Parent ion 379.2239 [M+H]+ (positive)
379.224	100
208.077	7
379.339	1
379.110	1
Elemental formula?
C21H26N6O
Proposed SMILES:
Cc1nc(NCCNC(=O)CCCc2ccccc2)cc(-n2ccnc2C)n1
Instrument:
Orbitrap ID-X
Collision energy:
NCE 20
